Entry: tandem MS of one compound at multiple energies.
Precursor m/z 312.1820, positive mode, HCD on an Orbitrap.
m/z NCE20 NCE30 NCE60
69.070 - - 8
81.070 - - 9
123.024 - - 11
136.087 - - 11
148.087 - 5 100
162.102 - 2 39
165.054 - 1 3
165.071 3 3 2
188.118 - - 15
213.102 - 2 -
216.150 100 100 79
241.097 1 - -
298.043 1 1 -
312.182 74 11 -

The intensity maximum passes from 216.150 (C13H18N3+) at low energy to 148.087 (C8H10N3+) at high energy.
Adduct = [M+H]+
Fragments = 216.150 C13H18N3+, 188.118 C11H14N3+, 162.102 C9H12N3+, 148.087 C8H10N3+, 136.087 C7H10N3+
Formula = C17H21N5O
Smiles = O=c1ccncn1CC1CCN(c2ncnc3c2CCC3)CC1
Name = 3-[(1-{5H,6H,7H-cyclopenta[d]pyrimidin-4-yl}piperidin-4-yl)methyl]-3,4-dihydropyrimidin-4-one
